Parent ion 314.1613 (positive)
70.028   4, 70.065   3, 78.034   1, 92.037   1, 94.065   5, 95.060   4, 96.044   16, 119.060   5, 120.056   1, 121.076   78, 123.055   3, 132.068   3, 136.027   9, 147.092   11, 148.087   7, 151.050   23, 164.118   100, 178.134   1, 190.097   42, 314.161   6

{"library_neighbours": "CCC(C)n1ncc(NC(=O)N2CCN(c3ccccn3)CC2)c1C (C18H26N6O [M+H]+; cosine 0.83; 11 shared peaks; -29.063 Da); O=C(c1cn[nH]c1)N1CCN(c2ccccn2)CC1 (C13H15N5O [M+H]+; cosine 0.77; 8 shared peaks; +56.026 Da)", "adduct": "[M+H]+", "neutral_mass": "313.1539", "candidate_formulas": "C16H19N5O2 (+0.5 ppm), C16H27NOS2 (+2.0 ppm), C15H23NO6 (+4.7 ppm), C14H24N3O3P (-4.8 ppm); 13 CHNOPSFCl formulas within 5 ppm", "formula": "C16H19N5O2", "precursor_ion": "C16H20N5O2+", "smiles": "COc1ncccc1NC(=O)N1CCN(c2ccccn2)CC1", "instrument": "Orbitrap ID-X", "collision_energy": "merged NCE 15/20/60"}
